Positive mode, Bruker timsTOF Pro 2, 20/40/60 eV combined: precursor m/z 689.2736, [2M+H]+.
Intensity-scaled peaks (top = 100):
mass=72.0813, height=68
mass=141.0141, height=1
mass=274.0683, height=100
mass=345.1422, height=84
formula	C19H18F2N2O2
smiles	Cc1cccc(NC(=O)c2cc(F)cc(F)c2)c1C(=O)N1CCCC1
name	3,5-difluoro-N-[3-methyl-2-(pyrrolidine-1-carbonyl)phenyl]benzamide
